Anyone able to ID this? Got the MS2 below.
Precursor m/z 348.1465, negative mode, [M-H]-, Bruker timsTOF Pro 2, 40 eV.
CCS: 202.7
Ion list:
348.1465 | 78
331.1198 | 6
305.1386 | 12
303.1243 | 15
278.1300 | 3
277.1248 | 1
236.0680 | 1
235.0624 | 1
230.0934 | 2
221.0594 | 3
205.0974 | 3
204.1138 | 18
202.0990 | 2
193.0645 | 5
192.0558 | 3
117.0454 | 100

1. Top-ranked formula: C19H19N5O2
2. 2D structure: O=C(Nc1ccc(C(=O)N2CCCCC2)nc1)c1cccc2cn[nH]c12
